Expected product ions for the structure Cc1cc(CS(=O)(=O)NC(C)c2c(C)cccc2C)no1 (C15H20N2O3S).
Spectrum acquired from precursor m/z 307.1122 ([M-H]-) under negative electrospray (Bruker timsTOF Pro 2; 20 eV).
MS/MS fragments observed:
- minor (<5%): 111.057,148.114 [C10H14N-]
- moderate (5-30%): 133.102 [C10H13-],175.018 [C5H7N2O3S-]
- major (>30%): 201.140,212.075 [C10H14NO2S-],243.150,307.112 [C15H19N2O3S-]
